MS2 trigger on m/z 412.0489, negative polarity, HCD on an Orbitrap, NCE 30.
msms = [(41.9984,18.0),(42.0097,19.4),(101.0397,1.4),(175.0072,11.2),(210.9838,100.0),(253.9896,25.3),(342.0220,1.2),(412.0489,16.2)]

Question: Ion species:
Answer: [M-H]-
Question: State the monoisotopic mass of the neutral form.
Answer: 413.0559
Question: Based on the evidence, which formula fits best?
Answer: C18H13Cl2N7O
Question: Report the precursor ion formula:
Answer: C18H12Cl2N7O-
Question: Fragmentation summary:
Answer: 253.9896 C10H6Cl2N3O-; 210.9838 C9H5Cl2N2-; 41.9984 CNO-
Question: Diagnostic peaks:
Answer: 41.9984 = cyanate
Question: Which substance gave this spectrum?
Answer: rel-1-(2,4-dichlorophenyl)-N-[(R)-phenyl(1H-1,2,3,4-tetrazol-5-yl)methyl]-1H-pyrazole-3-carboxamide
Question: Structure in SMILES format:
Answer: O=C(NC(c1ccccc1)c1nn[nH]n1)c1ccn(-c2ccc(Cl)cc2Cl)n1
